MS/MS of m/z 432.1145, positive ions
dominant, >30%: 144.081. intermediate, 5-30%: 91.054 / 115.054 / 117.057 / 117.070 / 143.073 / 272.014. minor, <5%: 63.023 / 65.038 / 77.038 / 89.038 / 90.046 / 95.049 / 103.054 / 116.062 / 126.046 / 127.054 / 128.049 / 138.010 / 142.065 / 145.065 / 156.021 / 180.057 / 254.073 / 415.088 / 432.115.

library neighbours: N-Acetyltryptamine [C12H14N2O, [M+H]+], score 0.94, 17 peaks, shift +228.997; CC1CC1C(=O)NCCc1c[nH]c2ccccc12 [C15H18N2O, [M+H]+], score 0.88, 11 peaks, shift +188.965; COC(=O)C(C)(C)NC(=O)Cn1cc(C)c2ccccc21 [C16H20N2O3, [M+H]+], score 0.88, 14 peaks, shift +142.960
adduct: [M+H]+
candidate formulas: C21H22ClN3O3S (+0.4 ppm), C17H15F2N9OS (-3.7 ppm), C23H23Cl2NO3 (+4.0 ppm), C15H24Cl2F5NO3 (+4.4 ppm), C15H24ClF2N3O5S (-4.9 ppm); 125 CHNOPSFCl formulas within 5 ppm
formula: C21H22ClN3O3S
fragments: 144.081 C10H10N+; 143.073 C10H9N+; 115.054 C9H7+
diagnostic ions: 77.038 = phenyl
class: Sulfanilides
groups: amide, aniline nitrogen, sulfonamide, benzene ring, indole, aryl chloride
smiles: O=C(NCCc1c[nH]c2ccccc12)c1ccc(Cl)c(N2CCCCS2(=O)=O)c1
instrument: Orbitrap ID-X, MSn scans merged into one pseudo-MS2
collision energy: merged NCE 20/30/40/60
